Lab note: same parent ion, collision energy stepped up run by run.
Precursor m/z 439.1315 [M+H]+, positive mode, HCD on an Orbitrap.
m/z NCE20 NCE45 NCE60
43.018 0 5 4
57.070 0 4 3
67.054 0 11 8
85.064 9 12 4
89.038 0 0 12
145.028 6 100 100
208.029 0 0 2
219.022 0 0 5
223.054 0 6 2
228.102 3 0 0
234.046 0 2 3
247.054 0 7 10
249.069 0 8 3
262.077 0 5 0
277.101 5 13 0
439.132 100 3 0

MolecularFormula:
C23H22N2O5S
SMILES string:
COc1ccc(OC)c2sc(N(CC3CCCO3)C(=O)c3cc4ccccc4o3)nc12
